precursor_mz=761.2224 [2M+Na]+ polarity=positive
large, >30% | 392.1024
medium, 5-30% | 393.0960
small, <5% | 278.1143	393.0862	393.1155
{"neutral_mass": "369.1147", "formula": "C19H19N3O3S", "smiles": "CC(=O)N1c2ccc(S(=O)(=O)Nc3ccc4[nH]ccc4c3)cc2CC1C", "name": "1-acetyl-N-(1H-indol-5-yl)-2-methyl-2,3-dihydro-1H-indole-5-sulfonamide", "instrument": "Bruker timsTOF Pro 2", "collision_energy": "40 eV", "ccs": "268.6"}
